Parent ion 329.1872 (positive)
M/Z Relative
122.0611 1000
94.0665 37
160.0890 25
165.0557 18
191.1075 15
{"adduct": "[M+H]+", "neutral_mass": "328.1787", "formula": "C19H24N2O3", "fragments": "122.0611 C7H8NO+, 94.0665 C6H8N+", "smiles": "COc1ccc(C2CCCN2C(=O)c2ccc(C)n2C)cc1OC", "instrument": "Bruker timsTOF Pro 2", "collision_energy": "40 eV"}
